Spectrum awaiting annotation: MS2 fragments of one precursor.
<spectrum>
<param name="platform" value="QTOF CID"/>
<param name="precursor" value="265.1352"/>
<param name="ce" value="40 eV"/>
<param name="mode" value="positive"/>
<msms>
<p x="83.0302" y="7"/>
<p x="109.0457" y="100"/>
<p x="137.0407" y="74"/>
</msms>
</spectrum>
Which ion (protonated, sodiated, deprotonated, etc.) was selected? [M+H]+. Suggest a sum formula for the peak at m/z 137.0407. C8H6FO+. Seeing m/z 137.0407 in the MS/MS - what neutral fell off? C6H12N2O. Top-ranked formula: C14H17FN2O2. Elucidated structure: Cc1ccc(F)cc1C(=O)N1CC(C)C(C(N)=O)C1. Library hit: (3S,4S)-1-(5-fluoro-2-methylbenzoyl)-4-methylpyrrolidine-3-carboxamide.
